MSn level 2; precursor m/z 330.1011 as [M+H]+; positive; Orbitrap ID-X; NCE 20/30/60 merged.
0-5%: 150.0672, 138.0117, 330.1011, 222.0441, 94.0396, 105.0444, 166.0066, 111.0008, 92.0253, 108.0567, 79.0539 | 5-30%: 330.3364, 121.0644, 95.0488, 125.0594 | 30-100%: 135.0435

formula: C15H15N5O2S
precursor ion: C15H16N5O2S+
diagnostic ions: 135.0435 = methylenedioxybenzyl or methoxybenzoyl
smiles: CCn1nnc2c(SCC(=O)c3ccc(OC)cc3)ncnc21
